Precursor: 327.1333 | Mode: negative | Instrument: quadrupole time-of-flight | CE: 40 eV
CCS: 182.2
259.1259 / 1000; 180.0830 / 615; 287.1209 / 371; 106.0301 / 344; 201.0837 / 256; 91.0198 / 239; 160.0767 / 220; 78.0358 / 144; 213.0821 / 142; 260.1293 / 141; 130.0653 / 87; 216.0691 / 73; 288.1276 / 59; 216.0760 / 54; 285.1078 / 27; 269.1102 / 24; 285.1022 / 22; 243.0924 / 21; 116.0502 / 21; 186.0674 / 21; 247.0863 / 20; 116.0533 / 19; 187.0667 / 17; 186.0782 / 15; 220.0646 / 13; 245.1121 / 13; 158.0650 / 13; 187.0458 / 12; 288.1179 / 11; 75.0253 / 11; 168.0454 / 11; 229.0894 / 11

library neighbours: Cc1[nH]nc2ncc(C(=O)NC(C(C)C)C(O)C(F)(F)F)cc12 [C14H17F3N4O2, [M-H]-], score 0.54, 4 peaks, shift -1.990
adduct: [M-H]-
neutral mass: 328.1399
candidate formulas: C16H19F3N2O2 (+2.2 ppm), C13H21ClN6O2 (-2.7 ppm), C13H26ClFN2O2S (+5.6 ppm); 49 CHNOPSFCl formulas within 10 ppm
formula: C16H19F3N2O2
fragments: 287.1209 C16H16FN2O2-; 201.0837 C12H10FN2-; 180.0830 C10H11FNO-; 160.0767 C10H10NO-; 106.0301 C6H4NO-
groups: amide, aniline nitrogen, benzene ring, morpholine, aryl fluoride
smiles: O=C(NCC1CC(F)(F)C1)c1ccc(N2CCOCC2)c(F)c1
name: N-[(3,3-difluorocyclobutyl)methyl]-3-fluoro-4-(morpholin-4-yl)benzamide
